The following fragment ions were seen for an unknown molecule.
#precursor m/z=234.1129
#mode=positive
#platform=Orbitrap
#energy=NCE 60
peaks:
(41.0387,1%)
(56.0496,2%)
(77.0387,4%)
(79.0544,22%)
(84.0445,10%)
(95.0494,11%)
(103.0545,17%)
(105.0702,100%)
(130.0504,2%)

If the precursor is [M+H]+, then M = 234.1129 - 1.0073 = 233.1056 Da.
We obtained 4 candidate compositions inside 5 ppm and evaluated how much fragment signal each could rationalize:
C6H15N7OS -1.1 ppm, 30%
C13H15NO3 +1.8 ppm, 100%
C11H17F2NS +2.8 ppm, 78%
C10H16FNO4 -3.1 ppm, 29%
m/z 95.0494: C6H7O+ (C13H15NO3); unassigned (C11H17F2NS).
Formula C13H15NO3 matches the most product ion signal (+1.8 ppm, 7 rings plus double bonds).
Product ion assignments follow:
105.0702 C8H9+, loss of C5H7NO3
103.0545 C8H7+, loss of C5H9NO3
95.0494 C6H7O+, loss of C7H9NO2
84.0445 C4H6NO+, loss of C9H10O2
79.0544 C6H7+, loss of C7H9NO3
Assign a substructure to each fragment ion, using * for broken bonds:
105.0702 *C(C)c1ccccc1
103.0545 *C(C)c1ccccc1
84.0445 *C1CC(=O)N(*)C1
79.0544 *c1ccccc1
So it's CC(c1ccccc1)N1CC(C(=O)O)CC1=O, which fits C13H15NO3.
Note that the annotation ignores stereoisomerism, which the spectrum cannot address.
